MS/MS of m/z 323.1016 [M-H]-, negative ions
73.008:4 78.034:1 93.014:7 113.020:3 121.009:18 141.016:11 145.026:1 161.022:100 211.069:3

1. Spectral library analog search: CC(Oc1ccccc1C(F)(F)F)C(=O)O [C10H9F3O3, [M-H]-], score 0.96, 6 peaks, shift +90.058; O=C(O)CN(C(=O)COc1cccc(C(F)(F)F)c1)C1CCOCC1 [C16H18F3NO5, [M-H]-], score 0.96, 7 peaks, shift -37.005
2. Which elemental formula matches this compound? C16H15F3N2O2
3. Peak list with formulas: 161.022 C7H4F3O-, 141.016 C7H3F2O-, 121.009 C7H2FO-
4. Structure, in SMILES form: CC(Oc1ccccc1C(F)(F)F)C(=O)NCc1cccnc1
5. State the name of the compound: N-[(pyridin-3-yl)methyl]-2-[2-(trifluoromethyl)phenoxy]propanamide
6. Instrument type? Bruker timsTOF Pro 2
7. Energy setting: 60 eV
8. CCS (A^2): 169.9
